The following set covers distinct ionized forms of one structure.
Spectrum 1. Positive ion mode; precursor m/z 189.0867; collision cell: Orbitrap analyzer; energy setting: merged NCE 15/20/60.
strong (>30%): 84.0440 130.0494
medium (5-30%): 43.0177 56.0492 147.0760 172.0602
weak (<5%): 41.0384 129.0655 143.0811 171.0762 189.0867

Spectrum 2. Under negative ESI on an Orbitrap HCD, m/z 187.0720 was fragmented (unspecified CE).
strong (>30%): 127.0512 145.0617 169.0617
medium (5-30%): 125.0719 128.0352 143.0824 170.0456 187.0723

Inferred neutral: 188.0794 from 189.0867 as [M+H]+; 188.0793 from 187.0720 as [M-H]-
Q: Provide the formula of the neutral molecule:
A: C7H12N2O4
Q: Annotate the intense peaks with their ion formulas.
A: from the [M+H]+ precursor, 172.0602 C7H10NO4+; 130.0494 C5H8NO3+; 84.0440 C4H6NO+; 56.0492 C3H6N+; 43.0177 C2H3O+
Q: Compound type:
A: Organic acids and derivatives > Carboxylic acids and derivatives > Amino acids, peptides, and analogues
Q: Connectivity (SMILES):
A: CC(=O)NC(CCC(N)=O)C(=O)O
Q: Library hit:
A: N-Acetyl-L-glutamine
Q: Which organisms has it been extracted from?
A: Caenorhabditis elegans
